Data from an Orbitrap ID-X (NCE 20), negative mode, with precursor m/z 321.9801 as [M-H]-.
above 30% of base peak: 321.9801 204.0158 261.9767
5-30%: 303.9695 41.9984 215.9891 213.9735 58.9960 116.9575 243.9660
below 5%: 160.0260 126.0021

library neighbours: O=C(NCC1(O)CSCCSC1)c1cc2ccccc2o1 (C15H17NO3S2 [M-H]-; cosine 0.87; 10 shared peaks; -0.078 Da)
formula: C11H14ClNO2S3
diagnostic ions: 41.9984 = cyanate
smiles: O=C(NCC1(O)CSCCSC1)c1ccc(Cl)s1
name: 5-Chloro-N-[(6-hydroxy-1,4-dithiepan-6-yl)methyl]thiophene-2-carboxamide
